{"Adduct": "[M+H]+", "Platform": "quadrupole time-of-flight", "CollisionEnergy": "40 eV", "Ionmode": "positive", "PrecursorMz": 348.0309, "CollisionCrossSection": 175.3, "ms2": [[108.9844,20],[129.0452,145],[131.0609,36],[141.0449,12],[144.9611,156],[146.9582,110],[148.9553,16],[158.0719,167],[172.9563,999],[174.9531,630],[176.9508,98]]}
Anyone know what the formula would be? C16H11Cl2N3O2
Annotated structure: Nc1nc(COC(=O)c2cccc(Cl)c2Cl)nc2ccccc12
